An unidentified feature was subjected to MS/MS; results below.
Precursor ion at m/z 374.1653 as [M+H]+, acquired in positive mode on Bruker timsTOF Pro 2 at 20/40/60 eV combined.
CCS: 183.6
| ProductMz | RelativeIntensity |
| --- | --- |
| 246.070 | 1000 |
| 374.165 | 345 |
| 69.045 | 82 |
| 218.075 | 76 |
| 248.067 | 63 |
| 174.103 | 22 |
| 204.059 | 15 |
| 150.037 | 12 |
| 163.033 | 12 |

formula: C18H23N5O2S
rdbe: 10
groups: amide; thioether; benzene ring; piperazine
smiles: CC(=O)N1CCN(C(=O)CSc2nnc(C)n2-c2ccc(C)cc2)CC1
name: 1-(4-acetylpiperazin-1-yl)-2-{[5-methyl-4-(4-methylphenyl)-4H-1,2,4-triazol-3-yl]sulfanyl}ethan-1-one
